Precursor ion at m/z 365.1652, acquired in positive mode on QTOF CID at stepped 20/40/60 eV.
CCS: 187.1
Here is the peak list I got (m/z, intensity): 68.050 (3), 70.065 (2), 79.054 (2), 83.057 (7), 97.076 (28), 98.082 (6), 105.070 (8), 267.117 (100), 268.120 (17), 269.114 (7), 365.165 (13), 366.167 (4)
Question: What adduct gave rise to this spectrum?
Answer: [M+H]+
Question: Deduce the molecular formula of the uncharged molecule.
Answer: C17H24N4O3S
Question: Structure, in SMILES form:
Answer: CCc1nc(CN2CCN(S(=O)(=O)c3ccccc3CC)CC2)no1
